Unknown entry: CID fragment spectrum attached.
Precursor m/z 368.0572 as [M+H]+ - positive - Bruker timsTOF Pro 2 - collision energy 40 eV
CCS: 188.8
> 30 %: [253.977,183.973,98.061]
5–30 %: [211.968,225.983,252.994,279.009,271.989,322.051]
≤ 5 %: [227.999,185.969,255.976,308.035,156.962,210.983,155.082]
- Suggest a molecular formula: C16H15Cl2N3O3
- Elucidated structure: Cc1oc(-c2ccc(Cl)c(Cl)c2)nc1C(=O)NC1CCN(C)C1=O
